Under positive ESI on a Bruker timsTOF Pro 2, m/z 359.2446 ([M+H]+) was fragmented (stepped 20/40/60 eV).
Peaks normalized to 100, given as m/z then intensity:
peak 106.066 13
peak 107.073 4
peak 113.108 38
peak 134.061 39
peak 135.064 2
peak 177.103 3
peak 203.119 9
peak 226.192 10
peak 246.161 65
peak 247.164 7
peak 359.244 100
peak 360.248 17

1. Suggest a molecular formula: C20H30N4O2
2. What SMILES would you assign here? C1CCCC1NC(=O)C(C)N1CCN(C(=O)Cc2ccc(C)nc2)CC1
